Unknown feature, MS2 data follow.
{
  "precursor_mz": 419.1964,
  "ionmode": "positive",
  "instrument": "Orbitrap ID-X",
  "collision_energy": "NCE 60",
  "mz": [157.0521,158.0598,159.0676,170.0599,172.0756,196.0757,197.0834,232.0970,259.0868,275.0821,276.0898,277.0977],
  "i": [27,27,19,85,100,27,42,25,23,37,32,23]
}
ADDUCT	[M+H]+
FORMULA	C25H26N2O4
NAME	CY2
SMILES	CCN1C(=CC=Cc2oc3ccccc3[n+]2CCCCCC(=O)[O-])Oc2ccccc21
